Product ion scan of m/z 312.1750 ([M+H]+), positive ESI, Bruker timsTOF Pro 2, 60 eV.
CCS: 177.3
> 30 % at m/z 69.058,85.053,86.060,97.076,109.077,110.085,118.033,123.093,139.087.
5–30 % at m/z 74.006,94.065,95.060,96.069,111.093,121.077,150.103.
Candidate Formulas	C15H25N3O2S (+3.1 ppm), C14H27ClFNO3 (+4.4 ppm), C10H26ClN7S (+5.9 ppm), C16H26NO3P (+8.7 ppm), C20H25NS (-9.8 ppm); 25 CHNOPSFCl formulas within 10 ppm
Formula	C15H25N3O2S
Precursor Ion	C15H26N3O2S+
Fragments	139.087 C7H11N2O+; 118.033 C4H8NOS+; 86.060 C4H8NO+
Smiles	Cc1n[nH]c(C)c1C1COCCN1C(=O)CSC(C)(C)C
